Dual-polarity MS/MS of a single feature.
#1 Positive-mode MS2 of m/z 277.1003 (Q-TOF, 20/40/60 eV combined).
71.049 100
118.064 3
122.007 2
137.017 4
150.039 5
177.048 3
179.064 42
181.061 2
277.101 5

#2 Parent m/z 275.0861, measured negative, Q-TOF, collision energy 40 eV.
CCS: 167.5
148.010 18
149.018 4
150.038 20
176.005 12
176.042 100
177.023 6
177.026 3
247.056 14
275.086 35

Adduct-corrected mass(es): 276.0930 from 277.1003 as [M+H]+, 276.0934 from 275.0861 as [M-H]-.
formula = C14H16N2O2S
fragments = from the [M+H]+ precursor, 179.064 C9H11N2S+, 150.039 C8H8NS+, 137.017 C6H5N2S+, 71.049 C4H7O+
name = N-(3-cyano-4,5,6,7-tetrahydro-1-benzothiophen-2-yl)oxolane-2-carboxamide
smiles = N#Cc1c(NC(=O)C2CCCO2)sc2c1CCCC2
